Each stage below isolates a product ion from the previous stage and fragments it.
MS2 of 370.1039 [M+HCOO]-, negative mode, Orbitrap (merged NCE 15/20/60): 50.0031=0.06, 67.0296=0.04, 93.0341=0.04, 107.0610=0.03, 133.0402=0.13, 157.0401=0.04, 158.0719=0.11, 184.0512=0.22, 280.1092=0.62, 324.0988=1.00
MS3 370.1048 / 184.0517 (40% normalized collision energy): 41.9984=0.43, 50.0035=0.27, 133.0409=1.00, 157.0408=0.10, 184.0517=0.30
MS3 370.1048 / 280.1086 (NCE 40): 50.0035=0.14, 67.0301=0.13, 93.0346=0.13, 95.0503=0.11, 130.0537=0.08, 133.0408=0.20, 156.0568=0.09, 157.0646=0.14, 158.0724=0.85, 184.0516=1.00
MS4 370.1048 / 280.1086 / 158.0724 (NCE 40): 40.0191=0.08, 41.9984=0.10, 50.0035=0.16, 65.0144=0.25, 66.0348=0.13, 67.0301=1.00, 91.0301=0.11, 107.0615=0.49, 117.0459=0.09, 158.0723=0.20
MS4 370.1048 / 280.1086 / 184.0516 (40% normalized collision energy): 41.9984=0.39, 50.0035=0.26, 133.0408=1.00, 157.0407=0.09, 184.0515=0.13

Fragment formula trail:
C18H16N3O6-, minus C8H10O5 gives C10H6N3O-
C18H16N3O6-, minus C2H2O4 gives C16H14N3O2-, minus C7H6O2 gives C9H8N3-
C18H16N3O6-, minus C2H2O4 gives C16H14N3O2-, minus C6H8O gives C10H6N3O-
FORMULA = C17H15N3O4
SMILES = Cc1ccc(CC(=O)Nc2cccc(-n3ccc(C(=O)O)n3)c2)o1
